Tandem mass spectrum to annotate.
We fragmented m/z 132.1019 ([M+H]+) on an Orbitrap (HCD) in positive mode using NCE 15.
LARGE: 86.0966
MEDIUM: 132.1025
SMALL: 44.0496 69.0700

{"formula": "C6H13NO2", "smiles": "CCC(C)C(N)C(=O)O", "name": "l-isoleucine"}
